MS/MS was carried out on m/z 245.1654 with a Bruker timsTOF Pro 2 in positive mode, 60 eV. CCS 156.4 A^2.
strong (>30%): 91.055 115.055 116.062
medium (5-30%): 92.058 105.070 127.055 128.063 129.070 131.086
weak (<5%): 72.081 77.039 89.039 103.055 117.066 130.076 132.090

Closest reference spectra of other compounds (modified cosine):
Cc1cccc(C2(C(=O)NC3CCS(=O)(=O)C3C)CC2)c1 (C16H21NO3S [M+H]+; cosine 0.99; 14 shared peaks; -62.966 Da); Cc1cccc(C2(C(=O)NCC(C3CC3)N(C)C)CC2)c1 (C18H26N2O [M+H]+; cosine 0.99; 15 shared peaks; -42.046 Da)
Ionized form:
[M+H]+
Exact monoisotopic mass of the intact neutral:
244.1576
Proposed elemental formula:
C15H20N2O
Deduce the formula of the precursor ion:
C15H21N2O+
Unsaturation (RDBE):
7
Output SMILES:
C(C=C)N(C)C(=O)NC1CCc2c(C)cccc21
